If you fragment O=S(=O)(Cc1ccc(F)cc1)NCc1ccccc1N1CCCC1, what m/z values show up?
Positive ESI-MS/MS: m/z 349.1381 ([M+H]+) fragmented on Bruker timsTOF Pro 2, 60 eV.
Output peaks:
high [over 30%]:
160.112; 118.065; 109.045; 91.055
mid [5 to 30%]:
158.097; 145.089; 144.081; 143.073; 132.081; 130.066; 117.058; 83.030
CCS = 177.5
